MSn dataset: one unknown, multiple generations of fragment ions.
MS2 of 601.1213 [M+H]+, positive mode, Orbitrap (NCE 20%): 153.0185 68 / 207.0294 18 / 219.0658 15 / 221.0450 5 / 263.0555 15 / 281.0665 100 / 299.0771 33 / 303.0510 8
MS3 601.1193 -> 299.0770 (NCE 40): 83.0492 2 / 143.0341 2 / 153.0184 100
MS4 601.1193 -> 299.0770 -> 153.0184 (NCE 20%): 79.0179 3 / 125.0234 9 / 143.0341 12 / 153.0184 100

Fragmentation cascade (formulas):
C28H25O15+ -(C15H10O7)-> C13H15O8+ -(C6H10O4)-> C7H5O4+
FORMULA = C28H24O15
SMILES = CC1OC(Oc2c(-c3ccc(O)c(O)c3)oc3cc(O)cc(O)c3c2=O)C(OC(=O)c2cc(O)c(O)c(O)c2)C(O)C1O
NAME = 2''-O-Galloylquercitrin
